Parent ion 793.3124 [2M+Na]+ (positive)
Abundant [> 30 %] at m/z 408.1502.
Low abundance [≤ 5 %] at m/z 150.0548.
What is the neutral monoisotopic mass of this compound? 385.1613. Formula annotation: C18H22F3N3O3. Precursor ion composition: C36H44F6N6NaO6+. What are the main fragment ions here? 150.0548 C8H8NO2+. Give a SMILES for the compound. O=C(O)C1CCCN1CC(=O)N1CCN(c2cccc(C(F)(F)F)c2)CC1. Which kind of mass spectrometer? Bruker timsTOF Pro 2. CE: 20/40/60 eV combined. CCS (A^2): 275.3.
